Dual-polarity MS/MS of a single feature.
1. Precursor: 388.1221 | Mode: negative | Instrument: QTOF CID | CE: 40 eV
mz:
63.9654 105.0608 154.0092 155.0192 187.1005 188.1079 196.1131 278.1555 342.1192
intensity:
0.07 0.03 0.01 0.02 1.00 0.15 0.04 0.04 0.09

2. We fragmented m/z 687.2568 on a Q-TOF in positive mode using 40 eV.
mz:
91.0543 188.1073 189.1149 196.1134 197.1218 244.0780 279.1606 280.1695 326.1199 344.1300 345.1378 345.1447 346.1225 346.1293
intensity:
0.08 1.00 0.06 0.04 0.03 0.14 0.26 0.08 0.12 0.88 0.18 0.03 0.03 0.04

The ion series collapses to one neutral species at 343.1239 from 388.1221 as [M+HCOO]-; 343.1248 from 687.2568 as [2M+H]+.
Which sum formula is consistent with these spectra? C19H21NO3S
Exercise: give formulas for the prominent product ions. from the [2M+H]+ precursor, 344.1300 C19H22NO3S+; 326.1199 C19H20NO2S+; 244.0780 C14H14NOS+; 188.1073 C12H14NO+; 91.0543 C7H7+
Structure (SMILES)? CC1CC1C(=O)Nc1cccc(CS(=O)(=O)Cc2ccccc2)c1
